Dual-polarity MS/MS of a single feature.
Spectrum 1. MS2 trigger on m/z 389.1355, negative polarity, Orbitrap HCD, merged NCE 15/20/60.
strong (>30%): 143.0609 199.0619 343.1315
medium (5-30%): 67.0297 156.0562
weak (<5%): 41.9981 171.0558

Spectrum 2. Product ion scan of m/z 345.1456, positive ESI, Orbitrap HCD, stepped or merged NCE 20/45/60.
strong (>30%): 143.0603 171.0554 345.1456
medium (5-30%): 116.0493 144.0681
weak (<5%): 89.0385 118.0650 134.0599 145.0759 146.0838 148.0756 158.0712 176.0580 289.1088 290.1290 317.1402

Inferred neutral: 344.1373 from 389.1355 as [M+HCOO]-, 344.1383 from 345.1456 as [M+H]+
1. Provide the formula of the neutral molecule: C19H16N6O
2. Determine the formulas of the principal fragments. from the [M+H]+ precursor, 171.0554 C10H7N2O+; 145.0759 C9H9N2+; 144.0681 C9H8N2+; 143.0603 C9H7N2+
3. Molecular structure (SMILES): Cc1nc(-c2cccc(NC(=O)c3ccc(-n4ccnc4)cc3)c2)n[nH]1
